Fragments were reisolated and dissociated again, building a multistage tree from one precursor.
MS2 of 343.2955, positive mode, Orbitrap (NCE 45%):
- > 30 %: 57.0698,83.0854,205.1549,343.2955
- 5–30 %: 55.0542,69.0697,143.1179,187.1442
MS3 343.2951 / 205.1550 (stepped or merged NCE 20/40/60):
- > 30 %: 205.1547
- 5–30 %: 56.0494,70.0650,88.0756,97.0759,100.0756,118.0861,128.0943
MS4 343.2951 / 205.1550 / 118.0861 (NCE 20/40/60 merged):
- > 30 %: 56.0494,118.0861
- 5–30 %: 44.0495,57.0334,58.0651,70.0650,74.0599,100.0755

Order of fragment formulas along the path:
C19H39N2O3+, minus C10H18 gives C9H21N2O3+, minus C4H9NO gives C5H12NO2+
Selected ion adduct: [M+H]+
What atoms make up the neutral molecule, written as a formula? C19H38N2O3
Connectivity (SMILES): CC(C)(C)C1CCC(OCC(O)CN2CCN(CCO)CC2)CC1
